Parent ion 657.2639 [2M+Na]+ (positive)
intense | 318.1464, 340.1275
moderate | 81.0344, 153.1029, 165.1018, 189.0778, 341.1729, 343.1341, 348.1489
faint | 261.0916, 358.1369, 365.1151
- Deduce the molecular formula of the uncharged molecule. C16H19N3O4
- What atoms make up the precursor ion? C32H38N6NaO8+
- Which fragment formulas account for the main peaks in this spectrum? 340.1275 C16H19N3NaO4+, 81.0344 C5H5O+
- functional_groups: amide; benzene ring; piperidine
- SMILES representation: CC1CCN(C(=O)COc2ccc3oc(C(N)=O)nc3c2)CC1
- Name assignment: 5-[2-(4-methylpiperidin-1-yl)-2-oxoethoxy]-1,3-benzoxazole-2-carboxamide
- Which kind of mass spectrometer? Bruker timsTOF Pro 2
- Collision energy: 40 eV
- CCS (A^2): 246.0
